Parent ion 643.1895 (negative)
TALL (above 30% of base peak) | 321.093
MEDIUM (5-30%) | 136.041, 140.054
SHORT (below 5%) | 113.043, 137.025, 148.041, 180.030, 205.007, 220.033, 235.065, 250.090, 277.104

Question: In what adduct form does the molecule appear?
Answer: [2M-H]-
Question: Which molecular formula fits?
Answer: C15H18N2O4S
Question: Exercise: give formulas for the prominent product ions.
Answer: 180.030 C8H6NO4-, 140.054 C7H10NS-, 136.041 C7H6NO2-
Question: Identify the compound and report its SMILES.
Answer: Cc1oc(CNC(=O)c2scnc2C(C)(C)C)cc1C(=O)O
Question: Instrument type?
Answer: Bruker timsTOF Pro 2
Question: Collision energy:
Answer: stepped 20/40/60 eV
Question: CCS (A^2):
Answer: 247.1
